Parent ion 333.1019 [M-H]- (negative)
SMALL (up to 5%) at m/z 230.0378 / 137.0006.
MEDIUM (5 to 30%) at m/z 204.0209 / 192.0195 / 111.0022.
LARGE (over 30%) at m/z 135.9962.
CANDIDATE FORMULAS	C14H20ClFN2O4 (-1.2 ppm), C17H19ClN2O3 (+2.3 ppm), C9H20F2N4O5S (-9.2 ppm); 81 CHNOPSFCl formulas within 10 ppm
FORMULA	C17H19ClN2O3
FRAGMENTS	230.0378 C13H9ClNO-, 204.0209 C11H7ClNO-, 111.0022 C6H4Cl-
GROUPS	carboxylic acid, tertiary amine, benzene ring, piperidine, aryl chloride
SMILES	Cc1nc(CN2CCCCC2C(=O)O)oc1-c1ccc(Cl)cc1
NAME	1-{[5-(4-chlorophenyl)-4-methyl-1,3-oxazol-2-yl]methyl}piperidine-2-carboxylic acid
INSTRUMENT	Bruker timsTOF Pro 2
COLLISION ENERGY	60 eV
CCS	194.4
